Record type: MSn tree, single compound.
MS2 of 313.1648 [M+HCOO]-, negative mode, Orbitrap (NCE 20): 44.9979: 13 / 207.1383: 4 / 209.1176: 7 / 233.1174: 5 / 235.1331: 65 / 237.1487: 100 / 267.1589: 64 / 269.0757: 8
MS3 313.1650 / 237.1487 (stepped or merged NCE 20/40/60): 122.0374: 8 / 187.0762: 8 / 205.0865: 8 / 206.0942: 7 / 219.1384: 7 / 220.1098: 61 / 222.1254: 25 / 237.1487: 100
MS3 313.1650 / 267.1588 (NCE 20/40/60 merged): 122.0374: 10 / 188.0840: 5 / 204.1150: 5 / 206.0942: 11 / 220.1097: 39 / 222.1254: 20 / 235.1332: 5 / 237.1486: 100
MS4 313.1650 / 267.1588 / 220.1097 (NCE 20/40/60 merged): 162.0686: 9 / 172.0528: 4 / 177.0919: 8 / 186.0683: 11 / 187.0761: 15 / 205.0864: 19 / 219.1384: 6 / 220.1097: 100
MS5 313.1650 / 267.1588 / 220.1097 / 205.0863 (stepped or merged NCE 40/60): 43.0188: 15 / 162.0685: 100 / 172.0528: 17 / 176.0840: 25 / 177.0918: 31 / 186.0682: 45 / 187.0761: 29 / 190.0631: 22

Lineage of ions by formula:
C16H25O6-, minus C2H4O3 gives C14H21O3-
C16H25O6-, minus CH2O2 gives C15H23O4-, minus C2H7O gives C13H16O3-, minus CH3 gives C12H13O3-
Top-ranked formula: C15H24O4. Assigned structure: C12(C)CC(O)CC(C)(C)C1C(=O)C=C(C)C2(O)CO. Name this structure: Ustusol b. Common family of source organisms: Trichocomaceae.
